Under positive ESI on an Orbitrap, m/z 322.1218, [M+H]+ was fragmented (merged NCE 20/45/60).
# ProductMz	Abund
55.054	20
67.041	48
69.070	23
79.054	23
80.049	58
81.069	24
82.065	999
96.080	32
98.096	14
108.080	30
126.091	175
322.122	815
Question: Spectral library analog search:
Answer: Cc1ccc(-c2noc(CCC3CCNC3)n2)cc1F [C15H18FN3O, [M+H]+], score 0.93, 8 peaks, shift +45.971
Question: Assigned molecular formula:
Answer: C15H19N3O3S
Question: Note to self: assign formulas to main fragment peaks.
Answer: 96.080 C6H10N+, 82.065 C5H8N+, 67.041 C4H5N+
Question: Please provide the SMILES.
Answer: CS(=O)(=O)c1ccc(-c2noc(CCC3CCNC3)n2)cc1
